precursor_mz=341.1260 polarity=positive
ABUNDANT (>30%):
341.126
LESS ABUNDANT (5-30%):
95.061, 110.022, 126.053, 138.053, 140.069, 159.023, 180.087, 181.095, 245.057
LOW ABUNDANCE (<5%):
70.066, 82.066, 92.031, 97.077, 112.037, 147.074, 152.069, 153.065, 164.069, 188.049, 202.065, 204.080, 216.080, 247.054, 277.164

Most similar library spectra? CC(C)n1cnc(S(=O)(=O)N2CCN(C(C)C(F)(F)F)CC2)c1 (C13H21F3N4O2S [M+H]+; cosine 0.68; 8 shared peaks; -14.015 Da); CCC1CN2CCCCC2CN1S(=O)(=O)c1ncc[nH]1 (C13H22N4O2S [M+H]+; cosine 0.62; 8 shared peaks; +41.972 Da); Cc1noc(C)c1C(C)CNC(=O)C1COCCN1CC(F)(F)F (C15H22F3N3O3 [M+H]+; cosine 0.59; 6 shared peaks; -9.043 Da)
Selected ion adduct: [M+H]+
How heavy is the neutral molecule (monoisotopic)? 340.1181
What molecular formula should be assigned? C12H19F3N4O2S
Main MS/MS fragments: 245.057 C7H12F3N2O2S+, 159.023 C5H7N2O2S+, 140.069 C5H9F3N+
Which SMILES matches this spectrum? O=S(=O)(c1cn(C)c(C)n1)N1CCCN(CC(F)(F)F)CC1
Instrument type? Bruker timsTOF Pro 2
Which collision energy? 20/40/60 eV combined
CCS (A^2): 165.3
